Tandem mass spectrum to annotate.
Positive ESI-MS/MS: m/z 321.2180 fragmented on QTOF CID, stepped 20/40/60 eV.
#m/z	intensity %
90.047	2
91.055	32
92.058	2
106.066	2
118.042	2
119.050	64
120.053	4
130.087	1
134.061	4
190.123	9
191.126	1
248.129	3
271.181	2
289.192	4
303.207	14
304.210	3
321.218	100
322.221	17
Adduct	[M+H]+
Fragments	303.207 C18H27N2O2+, 289.192 C17H25N2O2+, 248.129 C14H18NO3+, 190.123 C12H16NO+, 134.061 C8H8NO+, 119.050 C8H7O+, 91.055 C7H7+
Neutral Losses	H2O (water) to 303.207; CH4O (methanol) to 289.192
Formula	C18H28N2O3
Rdbe	6
Groups	amide, alcohol, methoxy, tertiary amine, benzene ring, pyrrolidine
Smiles	COC1CC(CO)N(Cc2cccc(C(=O)NCC(C)C)c2)C1
